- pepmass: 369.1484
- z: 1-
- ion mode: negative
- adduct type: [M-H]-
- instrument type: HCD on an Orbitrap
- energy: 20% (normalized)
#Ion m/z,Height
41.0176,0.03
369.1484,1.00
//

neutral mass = 370.1560
formula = C20H23ClN4O
precursor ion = C20H22ClN4O-
